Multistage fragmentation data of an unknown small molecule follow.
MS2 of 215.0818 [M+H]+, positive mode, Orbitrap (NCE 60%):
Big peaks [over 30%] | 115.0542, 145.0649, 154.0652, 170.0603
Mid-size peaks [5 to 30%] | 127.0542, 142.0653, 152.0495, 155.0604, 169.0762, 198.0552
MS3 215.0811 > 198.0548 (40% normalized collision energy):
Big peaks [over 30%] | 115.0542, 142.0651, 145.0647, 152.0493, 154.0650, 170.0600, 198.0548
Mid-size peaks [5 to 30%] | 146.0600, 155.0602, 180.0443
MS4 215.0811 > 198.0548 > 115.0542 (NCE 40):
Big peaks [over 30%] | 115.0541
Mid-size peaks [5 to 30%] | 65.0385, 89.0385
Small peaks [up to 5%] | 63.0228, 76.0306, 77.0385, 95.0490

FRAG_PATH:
C12H11N2O2+ -(H3N)-> C12H8NO2+
Formula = C12H10N2O2
Smiles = Nc1ncc(C(=O)O)cc1-c1ccccc1
